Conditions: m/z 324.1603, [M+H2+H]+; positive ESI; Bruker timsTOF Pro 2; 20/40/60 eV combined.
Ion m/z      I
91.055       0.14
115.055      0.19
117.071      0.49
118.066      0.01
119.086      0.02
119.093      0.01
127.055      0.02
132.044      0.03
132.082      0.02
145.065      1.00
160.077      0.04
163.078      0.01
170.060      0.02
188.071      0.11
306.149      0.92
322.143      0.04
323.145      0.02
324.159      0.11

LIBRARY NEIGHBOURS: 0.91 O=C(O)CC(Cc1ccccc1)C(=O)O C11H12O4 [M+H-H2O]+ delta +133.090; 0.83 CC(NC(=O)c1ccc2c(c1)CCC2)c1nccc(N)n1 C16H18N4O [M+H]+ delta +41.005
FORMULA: C20H19NO3
FRAGMENTS: 306.149 C20H20NO2+, 188.071 C11H10NO2+, 160.077 C10H10NO+, 145.065 C10H9O+, 132.044 C8H6NO+, 117.071 C9H9+, 115.055 C9H7+, 91.055 C7H7+
NEUTRAL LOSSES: H2O (water) to 306.149
DIAGNOSTIC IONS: 91.055 = benzyl/tropylium
SMILES: O=C(Nc1ccc(C2CC2C(=O)O)cc1)c1ccc2c(c1)CCC2
